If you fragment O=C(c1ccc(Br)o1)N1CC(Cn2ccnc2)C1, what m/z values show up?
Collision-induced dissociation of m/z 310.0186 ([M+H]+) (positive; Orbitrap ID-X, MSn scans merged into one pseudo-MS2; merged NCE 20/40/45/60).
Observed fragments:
66.010 21
69.044 7
81.044 5
109.076 10
116.933 37
121.076 10
172.923 100
310.019 87
